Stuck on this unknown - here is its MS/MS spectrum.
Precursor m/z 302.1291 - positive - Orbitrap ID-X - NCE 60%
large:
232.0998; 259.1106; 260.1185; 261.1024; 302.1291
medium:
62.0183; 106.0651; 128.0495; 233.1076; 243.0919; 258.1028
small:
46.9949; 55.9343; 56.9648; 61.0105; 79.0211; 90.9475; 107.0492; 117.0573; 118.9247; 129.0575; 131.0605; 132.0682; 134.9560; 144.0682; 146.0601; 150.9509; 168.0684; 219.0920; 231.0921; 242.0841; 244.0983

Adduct [M+H]+ -> M = 302.1291 - 1.0073 = 301.1218 Da
Filtering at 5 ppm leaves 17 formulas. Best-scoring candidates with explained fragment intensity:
C8H20FN5O4S -0.6 ppm, 86%
C19H15N3O +1.0 ppm, 92%
C11H16F5N3O +1.6 ppm, 79%
C9H13F2N9O +2.4 ppm, 91%
C9H21F2N5S2 +3.9 ppm, 67%
Formula C19H15N3O matches the most product ion signal (+1.0 ppm, 14 rings plus double bonds).
Candidate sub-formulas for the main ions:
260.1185 C17H14N3+, loss of ketene (C2H2O)
258.1028 C17H12N3+, loss of C2H4O
243.0919 C17H11N2+, loss of C2H5NO
106.0651 C7H8N+, loss of C12H8N2O
Explained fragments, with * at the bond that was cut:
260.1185 *Nc1ccc(-c2cn3ccc4ccccc4c3n2)cc1
258.1028 *Nc1ccc(-c2cn3ccc4ccccc4c3n2)cc1
243.0919 *c1ccc(-c2cn3ccc4ccccc4c3n2)cc1
Record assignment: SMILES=CC(=O)Nc1ccc(-c2cn3ccc4ccccc4c3n2)cc1; formula=C19H15N3O
